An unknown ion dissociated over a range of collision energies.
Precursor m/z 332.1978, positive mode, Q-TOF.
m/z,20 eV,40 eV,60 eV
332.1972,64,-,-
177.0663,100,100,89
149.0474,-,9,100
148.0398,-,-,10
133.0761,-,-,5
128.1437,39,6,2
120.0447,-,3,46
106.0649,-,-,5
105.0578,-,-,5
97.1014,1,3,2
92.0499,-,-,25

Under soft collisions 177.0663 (C9H9N2O2+) leads; under hard collisions 149.0474 (C8H7NO2+) leads.
{"adduct": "[M+H]+", "fragments": "177.0663 C9H9N2O2+; 149.0474 C8H7NO2+; 128.1437 C8H18N+; 120.0447 C7H6NO+; 92.0499 C6H6N+", "formula": "C18H25N3O3", "name": "N-(cyclohexylmethyl)-N-methyl-2-[(3-methyl-2-oxo-2,3-dihydro-1,3-benzoxazol-5-yl)amino]acetamide", "smiles": "CN(CC1CCCCC1)C(=O)CNc1ccc2oc(=O)n(C)c2c1"}
